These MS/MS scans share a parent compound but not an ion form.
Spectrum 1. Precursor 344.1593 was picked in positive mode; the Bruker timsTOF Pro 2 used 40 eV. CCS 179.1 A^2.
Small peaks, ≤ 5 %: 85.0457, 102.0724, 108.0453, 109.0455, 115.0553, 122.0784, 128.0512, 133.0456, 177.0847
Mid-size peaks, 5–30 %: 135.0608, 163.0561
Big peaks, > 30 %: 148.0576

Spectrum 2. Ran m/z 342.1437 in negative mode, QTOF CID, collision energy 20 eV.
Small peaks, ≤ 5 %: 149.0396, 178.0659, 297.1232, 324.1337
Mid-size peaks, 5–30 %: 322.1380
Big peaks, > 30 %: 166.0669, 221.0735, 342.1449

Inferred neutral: 343.1520 from 344.1593 as [M+H]+, 343.1510 from 342.1437 as [M-H]-
Q: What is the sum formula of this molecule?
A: C16H20F3N3O2
Q: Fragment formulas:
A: from the [M+H]+ precursor, 148.0576 C6H8F2NO+, 135.0608 C9H8F+, 128.0512 C6H7FNO+, 122.0784 C5H10F2N+, 85.0457 C5H6F+
Q: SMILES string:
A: NC(=O)C(CNC(=O)N1CCC(F)(F)CC1)Cc1ccc(F)cc1
